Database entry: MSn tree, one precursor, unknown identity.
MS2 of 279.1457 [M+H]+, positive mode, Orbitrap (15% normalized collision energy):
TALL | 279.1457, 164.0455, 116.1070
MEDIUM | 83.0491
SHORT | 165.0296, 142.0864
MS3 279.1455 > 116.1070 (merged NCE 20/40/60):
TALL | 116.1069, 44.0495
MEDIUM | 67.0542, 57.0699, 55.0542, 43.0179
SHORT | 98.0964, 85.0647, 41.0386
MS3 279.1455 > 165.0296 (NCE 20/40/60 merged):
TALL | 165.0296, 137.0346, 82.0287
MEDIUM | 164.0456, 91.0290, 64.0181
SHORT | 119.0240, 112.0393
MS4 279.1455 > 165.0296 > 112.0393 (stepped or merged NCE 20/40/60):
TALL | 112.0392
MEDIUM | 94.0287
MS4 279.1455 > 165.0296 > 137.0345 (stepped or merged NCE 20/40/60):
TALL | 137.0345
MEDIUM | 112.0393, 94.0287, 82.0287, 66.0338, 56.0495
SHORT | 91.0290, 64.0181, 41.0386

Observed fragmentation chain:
C13H19N4O3+ -(C7H5N3O2)-> C6H14NO+
Formula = C13H18N4O3
Smiles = CN(CC1CCOC1)C(=O)Nc1cccc(C(N)=O)n1
